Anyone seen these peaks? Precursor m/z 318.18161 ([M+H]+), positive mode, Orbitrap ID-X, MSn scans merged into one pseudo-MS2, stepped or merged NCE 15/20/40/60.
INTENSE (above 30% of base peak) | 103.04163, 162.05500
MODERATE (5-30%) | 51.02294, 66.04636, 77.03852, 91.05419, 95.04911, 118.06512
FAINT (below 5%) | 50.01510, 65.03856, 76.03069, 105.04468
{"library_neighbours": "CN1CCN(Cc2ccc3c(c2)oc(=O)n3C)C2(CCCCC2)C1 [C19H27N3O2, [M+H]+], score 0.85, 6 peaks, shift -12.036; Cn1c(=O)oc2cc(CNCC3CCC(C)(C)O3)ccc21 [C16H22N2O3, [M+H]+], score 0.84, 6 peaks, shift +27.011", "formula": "C17H23N3O3", "diagnostic_ions": "91.05419 = benzyl/tropylium; 77.03852 = phenyl", "smiles": "CC(=O)NC1CCC(NCc2ccc3c(c2)oc(=O)n3C)CC1"}
